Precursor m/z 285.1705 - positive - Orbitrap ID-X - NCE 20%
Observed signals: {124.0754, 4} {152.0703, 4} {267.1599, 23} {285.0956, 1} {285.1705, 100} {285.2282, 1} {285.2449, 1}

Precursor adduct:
[M+H]+
Formulas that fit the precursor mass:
C16H20N4O (-1.7 ppm), C11H20F4N4 (+2.9 ppm), C15H24O5 (+3.0 ppm), C13H26F2O2S (+3.8 ppm); 9 CHNOPSFCl formulas within 5 ppm
Formula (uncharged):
C16H20N4O
Substructures:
amide; pyridine; pyrazole
Which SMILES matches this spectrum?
CCc1ccnc(C(=O)Nc2cc(C3CCCC3)[nH]n2)c1
